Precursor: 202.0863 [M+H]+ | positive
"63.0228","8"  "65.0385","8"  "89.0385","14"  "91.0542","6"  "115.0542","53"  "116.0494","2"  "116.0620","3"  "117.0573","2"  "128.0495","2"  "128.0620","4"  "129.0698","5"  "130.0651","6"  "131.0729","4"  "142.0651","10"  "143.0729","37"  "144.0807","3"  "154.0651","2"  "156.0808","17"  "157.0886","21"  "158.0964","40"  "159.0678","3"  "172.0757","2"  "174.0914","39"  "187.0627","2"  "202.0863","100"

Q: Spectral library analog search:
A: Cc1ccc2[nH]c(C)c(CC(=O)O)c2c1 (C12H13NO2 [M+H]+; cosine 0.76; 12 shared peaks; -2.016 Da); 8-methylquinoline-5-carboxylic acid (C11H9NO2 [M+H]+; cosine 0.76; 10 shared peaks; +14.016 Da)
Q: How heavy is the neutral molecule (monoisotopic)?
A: 201.0790
Q: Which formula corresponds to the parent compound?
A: C12H11NO2
Q: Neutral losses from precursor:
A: CO (carbon monoxide) to 174.0914, CO2 (carbon dioxide) to 158.0964, CH2O2 (formic acid (or H2O + CO)) to 156.0808
Q: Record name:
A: 2,3-dimethylquinoline-4-carboxylic acid
Q: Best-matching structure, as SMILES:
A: Cc1nc2ccccc2c(C(=O)O)c1C
Q: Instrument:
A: Orbitrap ID-X, MSn scans merged into one pseudo-MS2
Q: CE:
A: merged NCE 20/40/60
